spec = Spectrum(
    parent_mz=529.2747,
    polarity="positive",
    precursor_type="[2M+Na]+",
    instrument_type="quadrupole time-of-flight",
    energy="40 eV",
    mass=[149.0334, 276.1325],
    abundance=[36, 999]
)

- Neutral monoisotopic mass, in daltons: 253.1426
- Elemental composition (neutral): C12H19N3O3
- Enter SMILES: CCC(CC)(CNC(=O)c1cc(C)[nH]n1)C(=O)O
